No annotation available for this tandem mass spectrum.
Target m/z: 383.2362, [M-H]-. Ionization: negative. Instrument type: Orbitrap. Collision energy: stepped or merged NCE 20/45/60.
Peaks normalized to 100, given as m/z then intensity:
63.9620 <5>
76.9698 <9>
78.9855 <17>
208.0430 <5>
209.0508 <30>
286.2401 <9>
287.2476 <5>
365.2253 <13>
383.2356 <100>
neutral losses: H2O (water) to 365.2253
formula: C20H36N2O3S
smiles: C(CCN(CC)CCCCCCC)C(O)c1ccc(NS(C)(=O)=O)cc1
name: Ibutilide
